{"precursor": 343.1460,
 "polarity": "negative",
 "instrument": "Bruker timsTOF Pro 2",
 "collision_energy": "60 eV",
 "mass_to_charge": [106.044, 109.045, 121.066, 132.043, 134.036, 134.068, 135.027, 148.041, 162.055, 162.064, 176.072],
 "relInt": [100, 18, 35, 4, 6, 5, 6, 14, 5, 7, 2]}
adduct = [M-H]-
formula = C19H21FN2O3
smiles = COc1ccc(C(=O)NCCNC(=O)Cc2ccc(F)cc2)c(C)c1
